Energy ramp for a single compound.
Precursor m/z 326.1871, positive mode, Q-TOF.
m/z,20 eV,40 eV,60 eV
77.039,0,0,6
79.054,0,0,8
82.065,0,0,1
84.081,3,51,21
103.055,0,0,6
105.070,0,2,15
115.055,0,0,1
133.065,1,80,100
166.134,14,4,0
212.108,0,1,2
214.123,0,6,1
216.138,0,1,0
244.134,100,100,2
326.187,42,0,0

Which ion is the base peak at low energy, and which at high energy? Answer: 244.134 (C15H18NO2+) and 133.065 (C9H9O+), respectively.
{"adduct": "[M+H]+", "fragments": "244.134 C15H18NO2+, 166.134 C9H16N3+, 133.065 C9H9O+, 105.070 C8H9+, 84.081 C5H10N+", "formula": "C19H23N3O2", "smiles": "Cc1cnn(CC2CCCN2C(=O)Cc2ccc3c(c2)CCO3)c1", "name": "2-(2,3-dihydro-1-benzofuran-5-yl)-1-{2-[(4-methyl-1H-pyrazol-1-yl)methyl]pyrrolidin-1-yl}ethan-1-one"}
